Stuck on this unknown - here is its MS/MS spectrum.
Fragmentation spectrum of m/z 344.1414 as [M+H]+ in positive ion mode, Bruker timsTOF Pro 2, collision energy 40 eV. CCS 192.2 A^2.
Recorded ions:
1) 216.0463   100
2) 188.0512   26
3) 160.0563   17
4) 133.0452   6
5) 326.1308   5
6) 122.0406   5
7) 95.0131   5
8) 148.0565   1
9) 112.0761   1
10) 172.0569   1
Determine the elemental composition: C18H18FN3O3. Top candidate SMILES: O=C1CCCC(CNC(=O)c2ccc(Oc3ccc(F)cc3)nc2)N1.
